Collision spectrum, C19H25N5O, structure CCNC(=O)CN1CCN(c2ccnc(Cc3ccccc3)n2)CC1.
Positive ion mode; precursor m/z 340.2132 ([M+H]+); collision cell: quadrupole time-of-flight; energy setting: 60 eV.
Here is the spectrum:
212.119 / 100 (C13H14N3+), 91.055 / 77 (C7H7+), 198.103 / 76 (C12H12N3+), 169.077 / 57 (C11H9N2+), 238.134 / 46 (C15H16N3+), 185.108 / 44, 184.091 / 40, 95.061 / 31 (C5H7N2+), 171.091 / 22 (C11H11N2+), 186.106 / 19, 121.077 / 17 (C7H9N2+), 69.045 / 15 (C3H5N2+), 183.093 / 12 (C12H11N2+)
Collision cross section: 192.8
